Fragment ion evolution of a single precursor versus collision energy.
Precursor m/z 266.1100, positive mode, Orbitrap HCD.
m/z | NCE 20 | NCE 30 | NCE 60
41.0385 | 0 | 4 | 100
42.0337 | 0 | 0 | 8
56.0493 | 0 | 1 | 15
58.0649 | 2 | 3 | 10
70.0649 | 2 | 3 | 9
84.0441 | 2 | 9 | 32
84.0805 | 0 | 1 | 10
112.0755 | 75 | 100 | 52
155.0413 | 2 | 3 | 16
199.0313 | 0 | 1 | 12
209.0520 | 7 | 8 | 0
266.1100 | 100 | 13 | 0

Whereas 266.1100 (C13H14F2N3O+) is the most intense fragment under gentle conditions, 41.0385 (C3H5+) prevails under harsh ones.
{"adduct": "[M+H]+", "fragments": "155.0413 C7H5F2N2+; 112.0755 C6H10NO+; 84.0805 C5H10N+; 84.0441 C4H6NO+; 56.0493 C3H6N+; 41.0385 C3H5+", "formula": "C13H13F2N3O", "smiles": "O=C(CCn1cnc2cc(F)c(F)cc21)NC1CC1"}
